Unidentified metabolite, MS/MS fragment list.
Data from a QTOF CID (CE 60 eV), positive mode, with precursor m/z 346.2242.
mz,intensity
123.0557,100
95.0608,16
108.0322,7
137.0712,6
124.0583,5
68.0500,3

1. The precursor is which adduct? [M+H]+
2. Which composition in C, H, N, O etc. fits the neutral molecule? C18H27N5O2
3. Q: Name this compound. 5-ethyl-1-(pentan-3-yl)-N-({5H,6H,7H-pyrazolo[3,2-b][1,3]oxazin-2-yl}methyl)-1H-pyrazole-4-carboxamide
4. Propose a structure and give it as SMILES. CCc1c(C(=O)NCc2cc3n(n2)CCCO3)cnn1C(CC)CC
